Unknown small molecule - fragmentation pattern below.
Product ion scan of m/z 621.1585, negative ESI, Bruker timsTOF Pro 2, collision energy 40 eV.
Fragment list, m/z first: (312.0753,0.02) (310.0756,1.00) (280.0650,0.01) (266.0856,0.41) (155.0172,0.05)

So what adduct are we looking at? [2M-H]-
Deduce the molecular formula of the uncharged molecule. C14H17NO5S
Groups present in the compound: carboxylic acid; amide; sulfone; benzene ring; pyrrolidine
2D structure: CC1(C(=O)O)CCN(C(=O)c2ccc(S(C)(=O)=O)cc2)C1
